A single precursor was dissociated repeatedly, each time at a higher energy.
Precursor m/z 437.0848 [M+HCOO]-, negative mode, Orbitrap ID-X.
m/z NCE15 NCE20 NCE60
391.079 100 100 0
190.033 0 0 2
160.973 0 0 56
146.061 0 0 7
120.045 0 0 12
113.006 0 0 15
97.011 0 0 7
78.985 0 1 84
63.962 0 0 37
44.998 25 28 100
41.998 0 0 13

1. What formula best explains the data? C18H20N2O4S2
2. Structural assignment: CS(=O)(=O)c1csc(C(=O)N2CCC(NC(=O)c3ccccc3)CC2)c1
